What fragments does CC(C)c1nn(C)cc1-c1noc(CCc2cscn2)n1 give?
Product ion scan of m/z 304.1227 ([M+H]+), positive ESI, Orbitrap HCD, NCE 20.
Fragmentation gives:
m/z 112.0212 (I 4), m/z 140.0161 (I 69), m/z 262.0755 (I 4), m/z 304.1227 (I 100)
